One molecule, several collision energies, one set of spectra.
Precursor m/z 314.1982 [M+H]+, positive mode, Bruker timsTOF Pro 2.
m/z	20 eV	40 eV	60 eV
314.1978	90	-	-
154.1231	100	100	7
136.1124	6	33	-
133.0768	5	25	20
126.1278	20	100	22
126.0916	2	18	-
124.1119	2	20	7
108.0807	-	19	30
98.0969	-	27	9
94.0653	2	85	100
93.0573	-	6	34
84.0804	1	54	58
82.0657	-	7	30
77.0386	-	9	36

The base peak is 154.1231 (C9H16NO+) when the collision energy is low and 94.0653 (C6H8N+) when it is high.
Fragments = 154.1231 C9H16NO+; 136.1124 C9H14N+; 133.0768 C8H9N2+; 126.1278 C8H16N+; 126.0916 C7H12NO+; 124.1119 C8H14N+; 108.0807 C7H10N+; 98.0969 C6H12N+
Formula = C17H23N5O
Smiles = CCCN1CCC(C(=O)Nc2ccccc2-n2ccnn2)CC1
Name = 1-propyl-N-[2-(1H-1,2,3-triazol-1-yl)phenyl]piperidine-4-carboxamide
